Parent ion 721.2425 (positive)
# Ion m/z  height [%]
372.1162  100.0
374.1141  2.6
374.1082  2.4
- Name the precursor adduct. [2M+Na]+
- Chemical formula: C17H20FN3O2S
- Instrument: Bruker timsTOF Pro 2
- CE: stepped 20/40/60 eV
- Collision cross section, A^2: 256.0
